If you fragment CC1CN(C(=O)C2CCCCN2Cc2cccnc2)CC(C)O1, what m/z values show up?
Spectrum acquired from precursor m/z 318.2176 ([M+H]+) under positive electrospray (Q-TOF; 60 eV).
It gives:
S over 30%: 92.0499 | M 5 to 30%: 65.0387 / 175.1235
